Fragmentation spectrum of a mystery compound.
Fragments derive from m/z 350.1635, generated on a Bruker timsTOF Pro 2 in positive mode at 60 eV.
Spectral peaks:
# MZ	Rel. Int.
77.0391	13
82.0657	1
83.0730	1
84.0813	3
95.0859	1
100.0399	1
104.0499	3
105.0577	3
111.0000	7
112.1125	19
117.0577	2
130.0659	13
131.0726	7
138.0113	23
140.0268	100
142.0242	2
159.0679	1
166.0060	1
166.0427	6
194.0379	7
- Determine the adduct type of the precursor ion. [M+H]+
- Mass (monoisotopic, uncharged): 349.1557
- Formula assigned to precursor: C18H25ClN3O2+
- Top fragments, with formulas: 140.0268 C7H7ClN+, 138.0113 C7H5ClN+, 130.0659 C9H8N+, 112.1125 C7H14N+, 77.0391 C6H5+
- Peak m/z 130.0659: C9H8N+
- Fragment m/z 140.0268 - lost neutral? C11H18N2O2
- Do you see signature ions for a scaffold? 84.0813 = tetrahydropyridinium (piperidine type); 77.0391 = phenyl
- Anyone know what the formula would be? C18H24ClN3O2
- Index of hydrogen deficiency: 8
- Contained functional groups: amide, lactam, primary amine, benzene ring, piperidine, aryl chloride
- Annotation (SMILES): CC(N)C1CCCN(C(=O)C2CC(=O)N(c3ccccc3Cl)C2)C1
